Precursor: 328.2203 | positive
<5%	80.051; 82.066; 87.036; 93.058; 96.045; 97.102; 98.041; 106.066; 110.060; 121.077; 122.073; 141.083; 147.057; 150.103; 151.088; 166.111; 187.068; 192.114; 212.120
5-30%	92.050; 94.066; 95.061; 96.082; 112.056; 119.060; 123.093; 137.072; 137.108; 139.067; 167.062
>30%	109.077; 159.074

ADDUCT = [M+H]+
NEUTRAL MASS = 327.2122
FORMULA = C17H27F2N3O
PRECURSOR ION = C17H28F2N3O+
SMILES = CCN(C(=O)Cc1c(C)nn(C(F)F)c1C)C1CCCCC1C
NAME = 2-[1-(difluoromethyl)-3,5-dimethyl-1H-pyrazol-4-yl]-N-ethyl-N-(2-methylcyclohexyl)acetamide
INSTRUMENT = Bruker timsTOF Pro 2
COLLISION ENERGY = 60 eV
CCS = 179.1
